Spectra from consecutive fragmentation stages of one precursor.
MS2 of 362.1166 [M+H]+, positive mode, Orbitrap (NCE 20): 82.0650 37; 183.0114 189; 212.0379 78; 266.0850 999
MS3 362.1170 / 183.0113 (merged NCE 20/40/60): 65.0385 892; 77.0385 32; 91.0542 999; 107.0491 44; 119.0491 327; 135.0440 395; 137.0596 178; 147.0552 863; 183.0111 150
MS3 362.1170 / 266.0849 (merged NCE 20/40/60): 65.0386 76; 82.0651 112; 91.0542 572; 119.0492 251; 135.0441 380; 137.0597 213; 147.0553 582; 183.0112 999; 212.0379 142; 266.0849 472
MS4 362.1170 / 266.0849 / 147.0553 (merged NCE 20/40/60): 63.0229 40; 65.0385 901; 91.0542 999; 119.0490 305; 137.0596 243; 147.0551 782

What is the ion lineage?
C17H20N3O4S+, minus C9H13N3O gives C8H7O3S+
C17H20N3O4S+, minus C4H4N2O gives C13H16NO3S+
What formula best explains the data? C17H19N3O4S
Predicted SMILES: O=S(=O)(c1ccc2c(c1)CCO2)N1CCCC(Oc2cccnn2)C1
